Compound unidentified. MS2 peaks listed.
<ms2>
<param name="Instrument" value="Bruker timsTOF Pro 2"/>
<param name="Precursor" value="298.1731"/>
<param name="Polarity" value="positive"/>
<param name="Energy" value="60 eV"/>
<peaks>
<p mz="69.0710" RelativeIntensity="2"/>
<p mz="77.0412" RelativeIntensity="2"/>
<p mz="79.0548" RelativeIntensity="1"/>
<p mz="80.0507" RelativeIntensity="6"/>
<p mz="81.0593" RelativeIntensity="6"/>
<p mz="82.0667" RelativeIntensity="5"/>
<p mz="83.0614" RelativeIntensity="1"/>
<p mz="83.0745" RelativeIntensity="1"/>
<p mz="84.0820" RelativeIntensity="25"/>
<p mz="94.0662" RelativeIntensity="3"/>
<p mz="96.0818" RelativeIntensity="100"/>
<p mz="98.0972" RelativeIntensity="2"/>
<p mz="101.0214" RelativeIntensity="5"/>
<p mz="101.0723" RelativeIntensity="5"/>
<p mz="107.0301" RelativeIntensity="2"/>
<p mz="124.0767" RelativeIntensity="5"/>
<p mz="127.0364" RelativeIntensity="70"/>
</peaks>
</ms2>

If [M+H]+ is correct, the neutral compound is 298.1731 - 1.0073 = 297.1658 Da.
formula_candidates=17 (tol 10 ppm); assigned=C15H21F2N3O; error=+1.9 ppm; rdbe=6
Fragment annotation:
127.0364 C7H5F2+, loss of C8H17N3O
124.0767 C7H10NO+, loss of C8H12F2N2
101.0723 C4H9N2O+, loss of C11H13F2N
96.0818 C6H10N+, loss of C9H12F2N2O
84.0820 C5H10N+, loss of C10H12F2N2O; tetrahydropyridinium (piperidine type)
82.0667 C5H8N+, loss of C10H14F2N2O
81.0593 C5H7N+, loss of C10H15F2N2O
Result: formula C15H21F2N3O, SMILES CNC(=O)CN1CCC(NCc2cccc(F)c2F)CC1
